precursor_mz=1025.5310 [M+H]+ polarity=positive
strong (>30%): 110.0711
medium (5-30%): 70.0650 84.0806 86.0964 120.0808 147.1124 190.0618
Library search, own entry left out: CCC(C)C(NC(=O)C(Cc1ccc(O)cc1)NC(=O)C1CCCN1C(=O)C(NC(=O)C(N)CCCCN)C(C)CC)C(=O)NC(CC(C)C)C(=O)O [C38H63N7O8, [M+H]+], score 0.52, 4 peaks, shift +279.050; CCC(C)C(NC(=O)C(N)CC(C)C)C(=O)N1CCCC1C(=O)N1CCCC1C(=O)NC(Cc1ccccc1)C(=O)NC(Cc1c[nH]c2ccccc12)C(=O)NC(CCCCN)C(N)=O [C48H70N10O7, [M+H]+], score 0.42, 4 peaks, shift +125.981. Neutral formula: C50H68N14O10. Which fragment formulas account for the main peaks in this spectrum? 120.0808 C8H10N+, 110.0711 C5H8N3+. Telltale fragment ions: 120.0808 = phenylalanine immonium; 110.0711 = histidine immonium. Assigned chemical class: Organic acids and derivatives > Carboxylic acids and derivatives > Amino acids, peptides, and analogues. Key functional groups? carboxylic acid, amide, lactam, guanidine, benzene ring, indole, imidazole. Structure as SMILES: CCCCC(NC(C)=O)C(=O)NC1CC(=O)NCCCCC(C(=O)O)NC(=O)C(Cc2c[nH]c3ccccc23)NC(=O)C(CCCN=C(N)N)NC(=O)C(Cc2ccccc2)NC(=O)C(Cc2cnc[nH]2)NC1=O. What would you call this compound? Bremelanotide. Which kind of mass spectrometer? Orbitrap ID-X. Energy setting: 60% (normalized).
